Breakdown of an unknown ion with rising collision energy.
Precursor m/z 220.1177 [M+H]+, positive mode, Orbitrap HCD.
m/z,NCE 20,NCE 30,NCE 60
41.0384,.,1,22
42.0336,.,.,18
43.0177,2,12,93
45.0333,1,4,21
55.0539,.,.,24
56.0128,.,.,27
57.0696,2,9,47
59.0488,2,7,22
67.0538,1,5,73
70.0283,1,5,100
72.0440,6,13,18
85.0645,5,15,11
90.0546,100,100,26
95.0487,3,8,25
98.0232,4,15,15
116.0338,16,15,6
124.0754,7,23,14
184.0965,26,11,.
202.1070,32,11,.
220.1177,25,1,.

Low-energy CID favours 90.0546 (C3H8NO2+), whereas high-energy CID favours 70.0283 (C3H4NO+).
Formula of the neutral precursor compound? C9H17NO5. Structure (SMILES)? CC(C)(CO)C(O)C(=O)NCCC(=O)O. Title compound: pantothenic acid. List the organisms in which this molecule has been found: Caenorhabditis elegans.
